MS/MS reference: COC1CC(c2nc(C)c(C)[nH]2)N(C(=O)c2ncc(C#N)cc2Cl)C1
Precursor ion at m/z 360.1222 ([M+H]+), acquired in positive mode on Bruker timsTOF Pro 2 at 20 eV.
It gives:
major (> 30 %): 147.092 [C9H11N2+] 328.097 [C16H15ClN5O+] 360.123 [C17H19ClN5O2+]
moderate (5–30 %): 123.092 [C7H11N2+] 238.039 264.054 [C12H11ClN3O2+]
minor (≤ 5 %): 220.028 [C10H7ClN3O+]
CCS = 187.7
